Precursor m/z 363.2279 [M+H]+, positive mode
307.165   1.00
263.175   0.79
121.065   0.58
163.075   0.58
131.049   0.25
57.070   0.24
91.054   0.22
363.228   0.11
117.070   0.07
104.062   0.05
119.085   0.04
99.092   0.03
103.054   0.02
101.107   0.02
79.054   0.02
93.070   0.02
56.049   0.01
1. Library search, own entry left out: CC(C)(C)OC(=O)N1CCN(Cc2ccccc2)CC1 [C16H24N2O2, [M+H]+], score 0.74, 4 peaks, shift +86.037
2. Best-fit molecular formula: C20H30N2O4
3. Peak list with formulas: 307.165 C16H23N2O4+; 263.175 C15H23N2O2+; 163.075 C10H11O2+; 131.049 C9H7O+; 121.065 C8H9O+
4. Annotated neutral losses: C4H8 (butene) to 307.165, C5H8O2 (a Boc group, as isobutene + CO2) to 263.175
5. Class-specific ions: 91.054 = benzyl/tropylium, 57.070 = butyl cation
6. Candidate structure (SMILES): COC(=O)Cc1ccc(CN2CCN(C(=O)OC(C)(C)C)C(C)C2)cc1
7. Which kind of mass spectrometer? Orbitrap ID-X
8. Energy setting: NCE 15/20/60 merged
